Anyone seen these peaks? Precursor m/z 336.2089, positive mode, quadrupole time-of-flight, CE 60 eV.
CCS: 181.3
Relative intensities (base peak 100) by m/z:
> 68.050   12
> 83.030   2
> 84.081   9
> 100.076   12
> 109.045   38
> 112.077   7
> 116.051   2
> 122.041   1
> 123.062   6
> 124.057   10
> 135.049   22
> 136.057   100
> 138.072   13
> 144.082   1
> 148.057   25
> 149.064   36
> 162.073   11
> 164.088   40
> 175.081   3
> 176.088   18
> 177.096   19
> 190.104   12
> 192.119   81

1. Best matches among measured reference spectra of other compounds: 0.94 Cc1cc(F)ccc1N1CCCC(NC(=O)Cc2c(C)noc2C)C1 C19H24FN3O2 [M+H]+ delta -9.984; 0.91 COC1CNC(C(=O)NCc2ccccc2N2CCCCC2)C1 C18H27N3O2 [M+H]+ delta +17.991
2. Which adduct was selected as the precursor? [M+H]+
3. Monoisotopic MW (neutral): 335.2009
4. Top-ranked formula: C18H26FN3O2
5. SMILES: C1(NC(=O)C2CC(OC)CN2)CCCN(c2ccc(F)cc2C)C1
